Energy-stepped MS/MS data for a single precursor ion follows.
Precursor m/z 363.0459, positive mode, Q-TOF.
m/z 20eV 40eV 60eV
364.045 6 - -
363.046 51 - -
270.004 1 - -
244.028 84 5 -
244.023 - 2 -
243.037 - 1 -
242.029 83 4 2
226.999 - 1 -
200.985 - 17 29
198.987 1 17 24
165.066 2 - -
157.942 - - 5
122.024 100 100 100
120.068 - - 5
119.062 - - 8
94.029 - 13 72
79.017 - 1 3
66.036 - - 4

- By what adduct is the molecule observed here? [M+H]+
- Which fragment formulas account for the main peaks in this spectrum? 242.029 C9H13BrN3+, 198.987 C7H8BrN2+, 122.024 C6H4NO2+, 94.029 C5H4NO+
- MolecularFormula: C15H15BrN4O2
- 2D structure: O=C(c1ccc(O)nc1)N1CCN(c2ccc(Br)cn2)CC1
